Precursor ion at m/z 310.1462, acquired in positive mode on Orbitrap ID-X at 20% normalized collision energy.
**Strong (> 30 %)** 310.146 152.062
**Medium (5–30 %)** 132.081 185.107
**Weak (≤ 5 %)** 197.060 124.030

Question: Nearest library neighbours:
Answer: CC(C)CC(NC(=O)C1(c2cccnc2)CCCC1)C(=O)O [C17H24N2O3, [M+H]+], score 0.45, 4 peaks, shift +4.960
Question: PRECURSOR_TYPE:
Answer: [M+H]+
Question: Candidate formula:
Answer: C17H16FN5
Question: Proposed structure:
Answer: c1ccc2nc(C3CC3)n(C3CN(c4ncc(F)cn4)C3)c2c1
